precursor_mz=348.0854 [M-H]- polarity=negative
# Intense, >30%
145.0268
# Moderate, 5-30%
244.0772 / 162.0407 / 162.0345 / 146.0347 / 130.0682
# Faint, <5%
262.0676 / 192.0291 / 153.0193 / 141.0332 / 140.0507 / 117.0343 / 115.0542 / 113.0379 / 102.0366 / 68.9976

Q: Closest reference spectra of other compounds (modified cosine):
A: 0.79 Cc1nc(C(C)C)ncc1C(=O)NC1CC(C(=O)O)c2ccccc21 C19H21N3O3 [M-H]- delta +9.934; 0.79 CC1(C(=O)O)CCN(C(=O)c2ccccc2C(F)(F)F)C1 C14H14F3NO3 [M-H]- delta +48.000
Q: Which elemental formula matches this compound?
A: C18H14F3NO3
Q: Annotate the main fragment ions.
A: 244.0772 C17H10NO-; 146.0347 C7H5F3-; 145.0268 C7H4F3-; 115.0542 C9H7-; 113.0379 C9H5-
Q: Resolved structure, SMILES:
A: O=C(O)c1ccc2c(c1)CN(C(=O)c1ccccc1C(F)(F)F)CC2
Q: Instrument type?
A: Bruker timsTOF Pro 2
Q: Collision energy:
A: 60 eV
Q: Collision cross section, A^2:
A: 183.4
